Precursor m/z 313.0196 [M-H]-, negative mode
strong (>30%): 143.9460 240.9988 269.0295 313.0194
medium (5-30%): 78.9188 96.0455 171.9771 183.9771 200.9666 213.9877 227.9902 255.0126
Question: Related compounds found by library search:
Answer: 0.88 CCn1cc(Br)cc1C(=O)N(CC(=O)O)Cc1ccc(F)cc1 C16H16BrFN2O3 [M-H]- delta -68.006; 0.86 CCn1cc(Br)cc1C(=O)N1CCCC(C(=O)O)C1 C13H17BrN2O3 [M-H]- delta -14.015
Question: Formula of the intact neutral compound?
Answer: C12H15BrN2O3
Question: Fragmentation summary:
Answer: 269.0295 C11H14BrN2O-; 240.9988 C9H10BrN2O-; 227.9902 C8H9BrN2O-; 200.9666 C6H6BrN2O-; 171.9771 C6H7BrN-; 143.9460 C4H3BrN-; 96.0455 C5H6NO-; 78.9188 Br-
Question: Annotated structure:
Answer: C=CCN(CC(=O)O)C(=O)c1cc(Br)cn1CC
Question: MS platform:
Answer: Bruker timsTOF Pro 2
Question: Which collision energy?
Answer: 20 eV
Question: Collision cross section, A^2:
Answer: 164.3
